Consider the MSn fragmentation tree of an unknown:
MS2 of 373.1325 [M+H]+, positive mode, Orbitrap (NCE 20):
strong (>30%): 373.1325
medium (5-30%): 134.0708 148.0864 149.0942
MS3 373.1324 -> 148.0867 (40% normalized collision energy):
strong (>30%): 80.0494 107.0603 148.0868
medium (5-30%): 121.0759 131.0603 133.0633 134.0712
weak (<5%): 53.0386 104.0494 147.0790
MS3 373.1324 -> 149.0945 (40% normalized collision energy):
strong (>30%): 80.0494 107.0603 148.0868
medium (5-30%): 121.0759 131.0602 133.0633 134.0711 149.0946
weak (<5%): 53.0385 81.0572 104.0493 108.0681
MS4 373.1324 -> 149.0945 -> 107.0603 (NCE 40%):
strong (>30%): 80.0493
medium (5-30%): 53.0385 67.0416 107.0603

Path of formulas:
C18H21N4O3S+ -(C10H11NO3S)-> C8H10N3+
C18H21N4O3S+ -(C10H10NO3S)-> C8H11N3+ -(C2H4N)-> C6H7N2+
- MolecularFormula: C18H20N4O3S
- Structure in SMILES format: C1CC1c1nc(C)ncc1NS(=O)(=O)c1ccc2c(c1)CCCC(=O)N2
